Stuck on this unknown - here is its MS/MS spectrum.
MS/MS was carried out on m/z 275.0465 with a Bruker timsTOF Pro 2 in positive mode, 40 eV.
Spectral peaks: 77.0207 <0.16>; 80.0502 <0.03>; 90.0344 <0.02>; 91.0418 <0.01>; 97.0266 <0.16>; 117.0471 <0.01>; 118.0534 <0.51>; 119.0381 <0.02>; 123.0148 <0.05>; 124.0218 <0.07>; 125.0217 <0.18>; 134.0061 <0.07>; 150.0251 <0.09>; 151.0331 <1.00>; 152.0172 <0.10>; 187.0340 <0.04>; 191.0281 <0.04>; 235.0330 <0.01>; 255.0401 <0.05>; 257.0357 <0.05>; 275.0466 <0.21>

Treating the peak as [M+H]+ leaves a neutral of 275.0465 - 1.0073 = 274.0392 Da.
Formula: C11H9F3N2OS, +1.7 ppm, RDBE 7 (one of 49 candidates at 10 ppm).
Fragment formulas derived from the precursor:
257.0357 C11H8F3N2S+, loss of water (H2O)
255.0401 C11H9F2N2OS+, loss of hydrogen fluoride (FH)
150.0251 C7H6N2S+, loss of C4H4F3O
134.0061 C7H4NS+, loss of C4H6F3NO
125.0217 C4H4F3O+, loss of C7H6N2S
97.0266 C3H4F3+, loss of C8H6N2OS
77.0207 C3H3F2+, loss of C8H7FN2OS
The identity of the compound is O=C(CCC(F)(F)F)Nc1ccc2sncc2c1, formula C11H9F3N2OS.
